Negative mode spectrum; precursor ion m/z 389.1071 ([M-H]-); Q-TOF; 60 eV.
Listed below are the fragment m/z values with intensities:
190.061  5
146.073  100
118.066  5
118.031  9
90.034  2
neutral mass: 390.1140
formula: C18H16F2N4O4
groups: ester; amide; benzene ring
smiles: O=C(COC(=O)c1ccc2c(c1)nnn2CC)Nc1ccccc1OC(F)F
